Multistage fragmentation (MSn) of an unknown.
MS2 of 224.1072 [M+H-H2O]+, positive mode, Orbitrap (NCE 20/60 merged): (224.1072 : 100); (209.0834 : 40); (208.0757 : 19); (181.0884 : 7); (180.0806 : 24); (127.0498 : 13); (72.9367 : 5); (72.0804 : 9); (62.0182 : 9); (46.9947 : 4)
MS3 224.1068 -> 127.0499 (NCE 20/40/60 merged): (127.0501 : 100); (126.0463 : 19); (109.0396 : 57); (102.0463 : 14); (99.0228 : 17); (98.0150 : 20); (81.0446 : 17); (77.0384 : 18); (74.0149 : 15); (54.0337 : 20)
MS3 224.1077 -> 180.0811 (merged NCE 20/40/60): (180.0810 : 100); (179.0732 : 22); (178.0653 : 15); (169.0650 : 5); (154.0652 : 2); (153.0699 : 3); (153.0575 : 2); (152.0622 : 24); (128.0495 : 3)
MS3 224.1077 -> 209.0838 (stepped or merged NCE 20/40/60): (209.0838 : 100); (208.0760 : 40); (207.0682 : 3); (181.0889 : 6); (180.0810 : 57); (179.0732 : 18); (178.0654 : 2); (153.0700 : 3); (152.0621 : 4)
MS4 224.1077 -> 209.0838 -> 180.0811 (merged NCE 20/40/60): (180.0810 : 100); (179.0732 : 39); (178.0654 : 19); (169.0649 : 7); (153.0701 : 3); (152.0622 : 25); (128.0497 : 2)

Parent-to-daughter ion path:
C15H14NO+ -(C2H4O)-> C13H10N+
C15H14NO+ -(CH3)-> C14H11NO+ -(CHO)-> C13H10N+
formula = C15H15NO2
class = Benzene and substituted derivatives / Benzoic acids and derivatives
smiles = Cc1cccc(Nc2ccccc2C(=O)O)c1C
name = mefenamic acid
